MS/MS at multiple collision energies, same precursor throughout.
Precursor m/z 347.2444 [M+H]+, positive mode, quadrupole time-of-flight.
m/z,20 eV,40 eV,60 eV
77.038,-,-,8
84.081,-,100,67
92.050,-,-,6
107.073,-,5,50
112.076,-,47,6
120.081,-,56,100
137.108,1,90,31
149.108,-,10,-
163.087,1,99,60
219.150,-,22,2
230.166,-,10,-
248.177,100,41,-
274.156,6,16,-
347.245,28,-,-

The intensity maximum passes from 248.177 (C14H22N3O+) at low energy to 120.081 (C8H10N+) at high energy.
- Peak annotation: 274.156 C15H20N3O2+, 248.177 C14H22N3O+, 219.150 C13H19N2O+, 163.087 C9H11N2O+, 137.108 C8H13N2+, 120.081 C8H10N+, 112.076 C6H10NO+, 107.073 C7H9N+
- What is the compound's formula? C19H30N4O2
- Proposed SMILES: Cc1ccc(CCNC(=O)C2CCCN(C(=O)NCC(C)C)C2)cn1
